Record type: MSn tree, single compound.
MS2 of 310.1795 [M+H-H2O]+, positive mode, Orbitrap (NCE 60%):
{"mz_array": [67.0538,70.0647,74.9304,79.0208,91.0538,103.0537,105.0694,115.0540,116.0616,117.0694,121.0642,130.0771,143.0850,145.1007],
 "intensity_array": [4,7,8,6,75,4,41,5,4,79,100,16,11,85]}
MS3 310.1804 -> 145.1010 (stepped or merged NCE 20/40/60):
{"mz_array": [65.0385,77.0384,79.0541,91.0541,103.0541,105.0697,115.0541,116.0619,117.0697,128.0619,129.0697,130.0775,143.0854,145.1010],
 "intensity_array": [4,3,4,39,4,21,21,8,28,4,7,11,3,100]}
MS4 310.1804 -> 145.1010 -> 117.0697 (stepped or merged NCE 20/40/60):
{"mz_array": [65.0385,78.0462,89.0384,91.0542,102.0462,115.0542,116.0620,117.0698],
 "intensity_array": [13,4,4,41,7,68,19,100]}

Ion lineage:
C20H24NO2+ -(C9H11NO2)-> C11H13+ -(C2H4)-> C9H9+
So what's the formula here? C20H25NO3. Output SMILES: COc1cccc(CC(=O)NCC(C)(O)CCc2ccccc2)c1.
